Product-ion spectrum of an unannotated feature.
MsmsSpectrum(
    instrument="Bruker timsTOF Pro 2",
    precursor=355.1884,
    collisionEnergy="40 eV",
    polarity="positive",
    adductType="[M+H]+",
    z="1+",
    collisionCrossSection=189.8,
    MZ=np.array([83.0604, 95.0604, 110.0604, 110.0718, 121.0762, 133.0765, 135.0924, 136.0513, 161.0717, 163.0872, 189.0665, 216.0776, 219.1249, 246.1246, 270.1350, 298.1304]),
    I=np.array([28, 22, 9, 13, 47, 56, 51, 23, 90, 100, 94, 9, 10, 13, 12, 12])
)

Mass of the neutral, [M+H]+ basis: 355.1884 - 1.0073 = 354.1811 Da
With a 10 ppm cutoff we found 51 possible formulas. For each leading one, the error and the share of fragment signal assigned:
C15H23FN6O3 -1.3 ppm, 95%
C18H22N6O2 +2.0 ppm, 100%
C16H27N4O3P -2.7 ppm, 95%
Assigned: C18H22N6O2; ppm error +2.0; rings + double bonds 11.
Product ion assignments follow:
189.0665 C10H9N2O2+, loss of C8H14N4
163.0872 C9H11N2O+, loss of C9H12N4O
161.0717 C9H9N2O+, loss of C9H14N4O
136.0513 C6H6N3O+, loss of C12H17N3O
135.0924 C8H11N2+, loss of C10H12N4O2
133.0765 C8H9N2+, loss of C10H14N4O2
121.0762 C7H9N2+, loss of C11H14N4O2
95.0604 C5H7N2+, loss of C13H16N4O2
83.0604 C4H7N2+, loss of C14H16N4O2
What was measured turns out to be Cc1ncc(NC(=O)C2CCC(=O)N(C3CC3)C2c2nccn2C)cn1, i.e. C18H22N6O2.
